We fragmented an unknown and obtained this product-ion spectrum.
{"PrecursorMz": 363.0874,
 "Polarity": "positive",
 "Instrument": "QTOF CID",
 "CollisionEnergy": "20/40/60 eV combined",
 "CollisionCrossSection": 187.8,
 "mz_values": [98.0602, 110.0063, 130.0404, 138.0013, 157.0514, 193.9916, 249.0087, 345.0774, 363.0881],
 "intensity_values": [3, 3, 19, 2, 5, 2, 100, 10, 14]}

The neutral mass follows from [M+H]+ as 363.0874 - 1.0073 = 362.0801 Da.
Filtering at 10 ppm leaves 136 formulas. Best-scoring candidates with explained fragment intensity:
C14H20ClN2O5P +0.8 ppm, 100%
C13H12FN8O2P -1.0 ppm, 100%
C14H14N6O4S +1.1 ppm, 100%
C14H12ClFN8O -1.5 ppm, 100%
Parsimony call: C14H14N6O4S (+1.1 ppm, RDBE 11) beats C14H20ClN2O5P, which covers the fragments equally but needs more heteroatom kinds.
Top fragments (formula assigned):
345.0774 C14H13N6O3S+, loss of water (H2O)
249.0087 C9H5N4O3S+, loss of C5H10N2O
157.0514 C8H5N4+, loss of C6H10N2O4S
110.0063 C5H4NS+, loss of C9H11N5O4
98.0602 C5H8NO+, loss of C9H7N5O3S
Match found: C14H14N6O4S / c12ncnn1-c1ccc(C(=O)NC3CCN(C)C3=O)cc1S(=O)(=O)N2
